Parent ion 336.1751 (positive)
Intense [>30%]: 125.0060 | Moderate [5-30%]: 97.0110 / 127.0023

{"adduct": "[M+H]+", "formula": "C17H25N3O2S", "fragments": "125.0060 C6H5OS+, 97.0110 C5H5S+", "rdbe": "7", "smiles": "Cc1cscc1C(=O)N1CCN(C(C)C(=O)N2CCCC2)CC1", "instrument": "Bruker timsTOF Pro 2", "collision_energy": "60 eV", "ccs": "185.5"}
